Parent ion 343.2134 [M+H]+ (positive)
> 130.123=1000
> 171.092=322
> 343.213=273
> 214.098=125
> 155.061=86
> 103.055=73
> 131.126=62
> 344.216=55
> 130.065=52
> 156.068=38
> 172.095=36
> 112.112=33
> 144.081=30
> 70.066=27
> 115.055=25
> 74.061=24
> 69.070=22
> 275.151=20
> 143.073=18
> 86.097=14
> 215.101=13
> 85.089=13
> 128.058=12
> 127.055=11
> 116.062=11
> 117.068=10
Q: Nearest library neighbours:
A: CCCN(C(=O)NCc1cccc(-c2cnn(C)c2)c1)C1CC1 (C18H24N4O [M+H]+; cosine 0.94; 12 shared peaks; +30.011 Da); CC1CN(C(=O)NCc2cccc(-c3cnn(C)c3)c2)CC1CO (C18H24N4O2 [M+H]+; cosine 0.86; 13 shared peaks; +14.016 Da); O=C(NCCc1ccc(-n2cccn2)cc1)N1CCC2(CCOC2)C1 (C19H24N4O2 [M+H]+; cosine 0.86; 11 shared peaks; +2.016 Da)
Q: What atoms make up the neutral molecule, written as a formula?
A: C19H26N4O2
Q: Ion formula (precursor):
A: C19H27N4O2+
Q: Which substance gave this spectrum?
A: 2-ethyl-2-methyl-N-{[3-(1-methyl-1H-pyrazol-4-yl)phenyl]methyl}morpholine-4-carboxamide
Q: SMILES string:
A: CCC1(C)CN(C(=O)NCc2cccc(-c3cnn(C)c3)c2)CCO1
Q: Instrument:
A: Bruker timsTOF Pro 2
Q: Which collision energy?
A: stepped 20/40/60 eV
Q: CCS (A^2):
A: 190.0
